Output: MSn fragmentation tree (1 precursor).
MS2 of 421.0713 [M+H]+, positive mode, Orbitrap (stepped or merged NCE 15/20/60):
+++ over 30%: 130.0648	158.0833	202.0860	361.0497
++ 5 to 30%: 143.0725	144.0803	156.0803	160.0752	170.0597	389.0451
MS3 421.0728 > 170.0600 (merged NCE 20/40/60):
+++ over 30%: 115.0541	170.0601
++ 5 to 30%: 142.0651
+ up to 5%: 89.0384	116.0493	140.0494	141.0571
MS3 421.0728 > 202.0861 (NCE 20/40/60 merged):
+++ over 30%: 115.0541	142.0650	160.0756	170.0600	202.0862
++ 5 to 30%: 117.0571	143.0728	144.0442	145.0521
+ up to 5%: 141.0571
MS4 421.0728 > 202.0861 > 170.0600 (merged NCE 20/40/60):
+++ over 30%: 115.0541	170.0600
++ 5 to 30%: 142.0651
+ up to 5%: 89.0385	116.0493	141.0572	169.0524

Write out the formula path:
C20H19Cl2N2O4+ -(C9H11Cl2NO3)-> C11H8NO+
C20H19Cl2N2O4+ -(C8H7Cl2NO2)-> C12H12NO2+ -(CH4O)-> C11H8NO+
FORMULA: C20H18Cl2N2O4
SMILES: COC(=O)C(Cc1c[nH]c2ccccc12)NC(=O)COc1ccc(Cl)cc1Cl
